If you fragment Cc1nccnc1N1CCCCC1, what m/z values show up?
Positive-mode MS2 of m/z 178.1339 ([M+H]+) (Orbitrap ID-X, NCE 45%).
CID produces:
* [42.0337, 5%] "C2H4N+"
* [54.0336, 3%] "C3H4N+"
* [68.0492, 5%] "C4H6N+"
* [84.0805, 45%] "C5H10N+"
* [95.0601, 100%] "C5H7N2+"
* [110.0711, 4%] "C5H8N3+"
* [122.0711, 5%] "C6H8N3+"
* [178.1340, 18%] "C10H16N3+"
